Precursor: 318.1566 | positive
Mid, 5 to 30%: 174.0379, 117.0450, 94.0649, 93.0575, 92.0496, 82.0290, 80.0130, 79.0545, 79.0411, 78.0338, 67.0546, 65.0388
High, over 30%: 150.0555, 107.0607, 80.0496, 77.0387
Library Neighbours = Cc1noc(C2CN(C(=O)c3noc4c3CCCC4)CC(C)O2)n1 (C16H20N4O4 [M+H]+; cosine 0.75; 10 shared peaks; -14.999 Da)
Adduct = [M+H]+
Formula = C15H19N5O3
Fragments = 150.0555 C8H8NO2+, 107.0607 C6H7N2+, 94.0649 C6H8N+, 93.0575 C6H7N+, 92.0496 C6H6N+, 80.0496 C5H6N+, 80.0130 C4H2NO+, 67.0546 C5H7+
Smiles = O=C(c1noc2c1CCCC2)N1CC(OC)C(c2c[nH]nn2)C1
Instrument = Bruker timsTOF Pro 2
Collision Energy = 60 eV
Ccs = 174.8
